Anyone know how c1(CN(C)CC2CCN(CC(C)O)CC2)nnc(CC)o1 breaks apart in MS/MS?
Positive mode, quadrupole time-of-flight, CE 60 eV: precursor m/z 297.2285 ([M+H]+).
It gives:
156.139 754 C9H18NO+
154.123 767 C9H16NO+
108.081 237 C7H10N+
98.097 999 C6H12N+
96.081 640 C6H10N+
94.065 320 C6H8N+
81.057 169 C5H7N+
79.054 277 C6H7+
